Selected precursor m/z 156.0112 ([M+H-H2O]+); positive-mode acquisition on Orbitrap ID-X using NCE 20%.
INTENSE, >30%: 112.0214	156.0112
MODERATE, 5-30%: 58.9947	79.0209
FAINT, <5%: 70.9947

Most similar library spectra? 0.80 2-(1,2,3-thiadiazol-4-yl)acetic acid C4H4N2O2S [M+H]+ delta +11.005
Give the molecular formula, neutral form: C6H7NO3S
Report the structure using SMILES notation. CC(O)c1ncc(C(=O)O)s1
